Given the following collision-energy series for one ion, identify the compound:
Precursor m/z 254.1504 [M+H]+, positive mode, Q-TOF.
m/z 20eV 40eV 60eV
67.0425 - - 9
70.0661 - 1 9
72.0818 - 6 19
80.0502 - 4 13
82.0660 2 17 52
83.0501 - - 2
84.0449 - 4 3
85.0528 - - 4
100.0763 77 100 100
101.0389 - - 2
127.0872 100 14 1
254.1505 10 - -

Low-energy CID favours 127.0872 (C6H11N2O+), whereas high-energy CID favours 100.0763 (C5H10NO+).
- Assigned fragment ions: 127.0872 C6H11N2O+; 100.0763 C5H10NO+; 82.0660 C5H8N+; 80.0502 C5H6N+; 72.0818 C4H10N+
- Elemental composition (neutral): C12H19N3O3
- What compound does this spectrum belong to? (2R,3S)-N,2-dimethyl-N-[(5-methyl-1,2-oxazol-3-yl)methyl]morpholine-3-carboxamide
- Structure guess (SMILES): Cc1cc(CN(C)C(=O)C2NCCOC2C)no1
